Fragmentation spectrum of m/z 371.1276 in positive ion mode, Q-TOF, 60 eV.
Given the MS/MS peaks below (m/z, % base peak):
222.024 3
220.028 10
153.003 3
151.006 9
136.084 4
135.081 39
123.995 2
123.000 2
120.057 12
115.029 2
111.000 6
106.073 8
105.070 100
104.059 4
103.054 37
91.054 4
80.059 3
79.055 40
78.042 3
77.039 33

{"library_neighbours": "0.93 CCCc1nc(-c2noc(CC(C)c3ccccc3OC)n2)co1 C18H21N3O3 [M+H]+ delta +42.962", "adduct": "[M+H]+", "neutral_mass": "370.1197", "candidate_formulas": "C16H19F5O4 (-0.1 ppm), C19H19ClN4O2 (+1.8 ppm), C9H17ClF2N10O2 (+2.9 ppm), C9H20ClFN10OS (-3.1 ppm); 120 CHNOPSFCl formulas within 10 ppm", "formula": "C19H19ClN4O2", "precursor_ion": "C19H20ClN4O2+", "rdbe": "12", "smiles": "c1(C(=O)NC(C)c2ccccc2OC)nn(-c2cccc(Cl)c2)nc1C", "name": "2-(3-chlorophenyl)-N-[1-(2-methoxyphenyl)ethyl]-5-methyl-2H-1,2,3-triazole-4-carboxamide"}
